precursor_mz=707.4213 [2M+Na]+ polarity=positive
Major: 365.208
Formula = C18H26N6O
Precursor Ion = C36H52N12NaO2+
Instrument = Bruker timsTOF Pro 2
Collision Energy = 40 eV
Ccs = 252.5
